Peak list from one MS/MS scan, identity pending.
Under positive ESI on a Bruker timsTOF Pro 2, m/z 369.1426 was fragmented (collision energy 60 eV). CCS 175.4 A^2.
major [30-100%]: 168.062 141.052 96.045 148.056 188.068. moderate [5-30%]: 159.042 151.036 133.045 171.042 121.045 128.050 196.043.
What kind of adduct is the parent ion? [M+H]+
Computed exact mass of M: 368.1348
What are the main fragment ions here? 188.068 C9H9F3N+, 168.062 C9H8F2N+, 159.042 C8H6F3+, 141.052 C8H7F2+, 96.045 C5H6NO+
Which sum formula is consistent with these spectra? C18H19F3N2O3
Moieties: amide, benzene ring, morpholine, trifluoromethyl
Tentative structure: Cc1cc(CC(=O)N2CC(c3cccc(C(F)(F)F)c3)OCC2C)no1
